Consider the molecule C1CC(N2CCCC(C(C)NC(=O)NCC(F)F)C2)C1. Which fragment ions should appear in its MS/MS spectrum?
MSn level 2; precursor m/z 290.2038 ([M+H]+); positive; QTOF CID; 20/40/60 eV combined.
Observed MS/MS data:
s 30-100%:
290.2042
m 5-30%:
98.0973	112.1128	166.1598	183.1862	209.1650
w 0-5%:
129.1393	155.1182
CCS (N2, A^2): 167.7
